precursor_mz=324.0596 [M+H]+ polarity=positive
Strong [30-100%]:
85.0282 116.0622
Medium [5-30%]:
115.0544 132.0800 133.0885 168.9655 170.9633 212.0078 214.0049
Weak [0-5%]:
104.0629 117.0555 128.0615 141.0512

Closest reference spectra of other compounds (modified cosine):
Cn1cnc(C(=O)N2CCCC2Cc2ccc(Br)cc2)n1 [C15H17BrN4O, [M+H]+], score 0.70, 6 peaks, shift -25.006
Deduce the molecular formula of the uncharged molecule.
C15H18BrNO2
Formula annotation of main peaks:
168.9655 C7H6Br+; 132.0800 C9H10N+; 116.0622 C9H8+; 115.0544 C9H7+; 85.0282 C4H5O2+
Please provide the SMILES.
CCOC1CC1C(=O)NC1CC1c1ccccc1Br
Instrument:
Bruker timsTOF Pro 2
Energy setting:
40 eV
Collision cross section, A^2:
167.7
